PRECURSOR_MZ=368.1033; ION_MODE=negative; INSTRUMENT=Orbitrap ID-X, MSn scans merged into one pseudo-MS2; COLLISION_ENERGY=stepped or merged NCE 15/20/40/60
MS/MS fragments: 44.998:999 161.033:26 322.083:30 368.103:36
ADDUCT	[M+HCOO]-
FORMULA	C13H17N5O3S
SMILES	Cn1nnnc1-c1cccc(S(=O)(=O)N2CCC(CO)C2)c1
